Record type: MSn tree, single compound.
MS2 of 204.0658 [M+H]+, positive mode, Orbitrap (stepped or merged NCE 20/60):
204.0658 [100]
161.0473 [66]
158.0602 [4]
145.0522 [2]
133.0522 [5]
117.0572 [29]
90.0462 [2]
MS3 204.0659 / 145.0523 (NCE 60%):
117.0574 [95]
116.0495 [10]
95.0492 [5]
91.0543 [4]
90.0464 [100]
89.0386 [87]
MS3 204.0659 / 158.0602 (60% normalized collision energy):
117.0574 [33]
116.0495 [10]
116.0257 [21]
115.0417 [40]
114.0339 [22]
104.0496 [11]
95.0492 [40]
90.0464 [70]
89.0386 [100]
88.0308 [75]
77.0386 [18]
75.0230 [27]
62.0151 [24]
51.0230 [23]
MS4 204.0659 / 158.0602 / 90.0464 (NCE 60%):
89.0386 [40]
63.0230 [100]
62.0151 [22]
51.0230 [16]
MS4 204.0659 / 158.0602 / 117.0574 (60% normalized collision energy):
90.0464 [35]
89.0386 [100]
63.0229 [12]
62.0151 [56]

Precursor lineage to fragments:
C11H10NO3+, minus C2H3O2 gives C9H7NO+
C11H10NO3+, minus CH2O2 gives C10H8NO+, minus C2HO gives C8H7N+
MolecularFormula: C11H9NO3. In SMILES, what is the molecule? COc1ccc2nccc(C(=O)O)c2c1. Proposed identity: Quininic acid. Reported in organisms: Abutilon theophrasti.
